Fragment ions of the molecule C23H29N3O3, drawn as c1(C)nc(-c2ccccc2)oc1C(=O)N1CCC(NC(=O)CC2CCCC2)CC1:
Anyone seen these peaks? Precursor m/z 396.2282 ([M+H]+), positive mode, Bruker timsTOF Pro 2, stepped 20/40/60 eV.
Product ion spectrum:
above 30% of base peak	127.0870 [C6H11N2O+], 130.0657 [C9H8N+], 158.0608 [C10H8NO+], 186.0556 [C11H8NO2+], 269.1296 [C16H17N2O2+], 286.1560 [C16H20N3O2+], 396.2294 [C23H30N3O3+]
5-30%	83.0858 [C6H11+], 104.0497 [C7H6N+], 160.0766 [C10H10NO+], 237.1606 [C13H21N2O2+]
below 5%	84.0809 [C5H10N+]
Ion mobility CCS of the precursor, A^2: 199.2
